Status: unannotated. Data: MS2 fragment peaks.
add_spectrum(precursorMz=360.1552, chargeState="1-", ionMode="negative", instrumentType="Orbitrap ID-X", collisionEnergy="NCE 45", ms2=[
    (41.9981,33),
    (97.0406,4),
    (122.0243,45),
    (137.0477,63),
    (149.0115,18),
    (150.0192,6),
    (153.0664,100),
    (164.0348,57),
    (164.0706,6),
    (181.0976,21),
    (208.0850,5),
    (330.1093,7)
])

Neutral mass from [M-H]-: 360.1552 + 1.0073 = 361.1625 Da.
33 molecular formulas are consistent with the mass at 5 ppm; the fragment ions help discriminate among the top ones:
C11H20FN9O4 +0.7 ppm, 98%
C13H24ClN7O3 -1.2 ppm, 98%
C18H23N3O5 -3.6 ppm, 98%
C14H19N9O3 +3.9 ppm, 96%
Result: C18H23N3O5 (-3.6 ppm, RDBE 9). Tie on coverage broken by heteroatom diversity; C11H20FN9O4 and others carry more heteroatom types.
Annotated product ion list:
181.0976 C9H13N2O2-, loss of C9H9NO3
164.0348 C8H6NO3-, loss of C10H16N2O2
153.0664 C7H9N2O2-, loss of C11H13NO3
149.0115 C7H3NO3-, loss of C11H19N2O2
137.0477 C7H7NO2-, loss of C11H15N2O3
122.0243 C6H4NO2-, loss of C12H18N2O3
41.9981 CNO-, loss of C17H22N2O4; cyanate
Interpreted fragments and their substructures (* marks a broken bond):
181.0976 *C(C)N1C(=O)NC2(CCCC2)C1=O
153.0664 *N1C(=O)NC2(CCCC2)C1=O
Answer: C18H23N3O5, COc1ccc(NC(=O)C(C)N2C(=O)NC3(CCCC3)C2=O)cc1OC
